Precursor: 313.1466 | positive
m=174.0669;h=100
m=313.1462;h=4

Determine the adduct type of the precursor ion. [M+H]+. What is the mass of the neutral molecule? 312.1386. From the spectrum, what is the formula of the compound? C17H17FN4O. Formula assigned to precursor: C17H18FN4O+. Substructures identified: amide, benzene ring, pyrazole, aryl fluoride. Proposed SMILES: Cn1ncc(C(=O)NCCc2ccccc2F)c1-n1cccc1. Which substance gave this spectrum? N-[2-(2-fluorophenyl)ethyl]-1-methyl-5-(1H-pyrrol-1-yl)-1H-pyrazole-4-carboxamide. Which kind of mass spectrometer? Bruker timsTOF Pro 2. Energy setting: 20 eV. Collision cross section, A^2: 249.7.
